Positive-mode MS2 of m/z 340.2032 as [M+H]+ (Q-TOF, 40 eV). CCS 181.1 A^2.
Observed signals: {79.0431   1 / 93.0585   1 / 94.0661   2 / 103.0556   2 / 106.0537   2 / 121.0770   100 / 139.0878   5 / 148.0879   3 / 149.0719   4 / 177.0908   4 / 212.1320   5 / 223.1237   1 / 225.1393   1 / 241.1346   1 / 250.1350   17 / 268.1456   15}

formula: C20H25N3O2
smiles: CN(C)c1ccnc(C(=O)N2CC(c3ccccc3)OCC2(C)C)c1
